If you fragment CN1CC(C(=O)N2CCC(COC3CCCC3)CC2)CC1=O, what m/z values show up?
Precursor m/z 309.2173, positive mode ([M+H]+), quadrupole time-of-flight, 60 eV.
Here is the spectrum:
170.118 22 C9H16NO2+
123.092 90 C7H11N2+
116.107 89 C6H14NO+
105.070 16 C8H9+
98.097 100 C6H12N+
98.061 22 C5H8NO+
79.054 17 C6H7+
69.070 16 C5H9+
Collision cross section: 179.2
